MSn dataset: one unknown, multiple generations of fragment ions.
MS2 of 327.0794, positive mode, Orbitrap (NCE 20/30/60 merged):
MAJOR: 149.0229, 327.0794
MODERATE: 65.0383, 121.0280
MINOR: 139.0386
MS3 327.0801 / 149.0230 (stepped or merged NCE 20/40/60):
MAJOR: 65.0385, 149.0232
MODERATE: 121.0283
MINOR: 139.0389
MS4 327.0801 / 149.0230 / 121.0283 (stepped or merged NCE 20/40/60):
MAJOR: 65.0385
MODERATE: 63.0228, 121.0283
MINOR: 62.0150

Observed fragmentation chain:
C17H15N2O3S+, minus C9H10N2S gives C8H5O3+, minus CO gives C7H5O2+
adduct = [M+H]+
formula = C17H14N2O3S
smiles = Cc1cc(C)c2nc(NC(=O)c3ccc4c(c3)OCO4)sc2c1
